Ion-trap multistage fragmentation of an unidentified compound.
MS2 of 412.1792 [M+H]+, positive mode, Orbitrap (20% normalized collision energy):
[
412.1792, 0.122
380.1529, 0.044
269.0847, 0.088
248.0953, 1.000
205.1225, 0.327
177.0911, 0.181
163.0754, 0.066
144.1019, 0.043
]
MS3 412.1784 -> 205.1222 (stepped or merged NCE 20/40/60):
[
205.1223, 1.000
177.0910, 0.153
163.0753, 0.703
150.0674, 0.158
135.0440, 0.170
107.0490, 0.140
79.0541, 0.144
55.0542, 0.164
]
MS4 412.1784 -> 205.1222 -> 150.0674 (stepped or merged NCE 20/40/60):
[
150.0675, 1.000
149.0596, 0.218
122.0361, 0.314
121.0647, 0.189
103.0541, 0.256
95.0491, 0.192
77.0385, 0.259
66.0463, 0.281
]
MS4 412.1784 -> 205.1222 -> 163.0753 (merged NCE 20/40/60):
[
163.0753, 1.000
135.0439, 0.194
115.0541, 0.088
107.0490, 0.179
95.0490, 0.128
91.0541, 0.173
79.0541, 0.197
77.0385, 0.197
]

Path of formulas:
C20H30NO6S+ -(C7H13NO4S)-> C13H17O2+ -(C4H7)-> C9H10O2+
C20H30NO6S+ -(C7H13NO4S)-> C13H17O2+ -(C3H6)-> C10H11O2+
Formula	C20H29NO6S
Smiles	COC(=O)C1CCN(S(=O)(=O)CCCOc2cccc3c2OC(C)(C)C3)CC1
